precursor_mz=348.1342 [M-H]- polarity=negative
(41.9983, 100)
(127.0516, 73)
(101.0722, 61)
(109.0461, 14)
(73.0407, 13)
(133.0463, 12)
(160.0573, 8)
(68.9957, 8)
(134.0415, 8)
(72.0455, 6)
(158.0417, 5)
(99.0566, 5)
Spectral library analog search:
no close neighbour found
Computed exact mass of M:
349.1413
Which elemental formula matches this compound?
C15H19F4N3O2
Assign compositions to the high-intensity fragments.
127.0516 C5H7N2O2-, 109.0461 C7H6F-, 101.0722 C4H9N2O-, 73.0407 C2H5N2O-, 41.9983 CNO-
Fingerprint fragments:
41.9983 = cyanate
Candidate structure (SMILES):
CCNC(=O)CNC(=O)C(NCC(F)(F)F)c1ccc(F)cc1C
MS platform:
Orbitrap ID-X
Collision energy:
NCE 60%
